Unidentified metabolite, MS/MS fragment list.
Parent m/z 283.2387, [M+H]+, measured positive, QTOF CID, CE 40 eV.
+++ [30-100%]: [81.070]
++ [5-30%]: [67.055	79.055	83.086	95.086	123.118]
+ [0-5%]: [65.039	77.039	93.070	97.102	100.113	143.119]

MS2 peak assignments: 95.086 C7H11+; 81.070 C6H9+; 79.055 C6H7+
The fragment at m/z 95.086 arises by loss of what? C9H20N2O2
Molecular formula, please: C16H30N2O2
Calculate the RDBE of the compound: 3
Identify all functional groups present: alcohol; urea
Elucidated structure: CC(CCO)C1(CNC(=O)NC2CCCCC2)CCC1
